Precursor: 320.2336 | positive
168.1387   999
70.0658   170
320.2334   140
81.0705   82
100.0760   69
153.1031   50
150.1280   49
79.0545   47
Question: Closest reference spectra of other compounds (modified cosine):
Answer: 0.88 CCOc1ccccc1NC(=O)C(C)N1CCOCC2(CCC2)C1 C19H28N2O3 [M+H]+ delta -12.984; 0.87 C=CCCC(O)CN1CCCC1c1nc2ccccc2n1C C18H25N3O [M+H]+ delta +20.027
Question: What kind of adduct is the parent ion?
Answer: [M+H]+
Question: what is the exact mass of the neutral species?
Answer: 319.2260
Question: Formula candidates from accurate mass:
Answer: C11H29N9S (-1.1 ppm), C18H29N3O2 (+1.1 ppm), C16H28F3N3 (+8.7 ppm); 10 CHNOPSFCl formulas within 10 ppm
Question: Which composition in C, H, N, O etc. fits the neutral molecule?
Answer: C18H29N3O2
Question: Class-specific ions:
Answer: 70.0658 = pyrrolinium (proline/pyrrolidine immonium)
Question: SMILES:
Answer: c1c(OC2CCN(C3CCCCC3O)C2)ccnc1CN(C)C
Question: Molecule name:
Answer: 2-[3-({2-[(dimethylamino)methyl]pyridin-4-yl}oxy)pyrrolidin-1-yl]cyclohexan-1-ol
Question: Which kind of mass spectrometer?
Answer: Bruker timsTOF Pro 2
Question: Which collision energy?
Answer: stepped 20/40/60 eV
Question: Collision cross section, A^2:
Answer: 176.7
